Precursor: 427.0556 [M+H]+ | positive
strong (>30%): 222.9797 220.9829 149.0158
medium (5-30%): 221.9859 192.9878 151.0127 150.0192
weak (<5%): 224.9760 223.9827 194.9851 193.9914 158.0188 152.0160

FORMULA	C18H19ClN2O4S2
PRECURSOR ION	C18H20ClN2O4S2+
FRAGMENTS	220.9829 C11H6ClOS+; 192.9878 C10H6ClS+
SMILES	O=C(CCNC(=O)c1ccc(-c2ccc(Cl)cc2)s1)NC1CCS(=O)(=O)C1
INSTRUMENT	Bruker timsTOF Pro 2
COLLISION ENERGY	60 eV
CCS	210.8
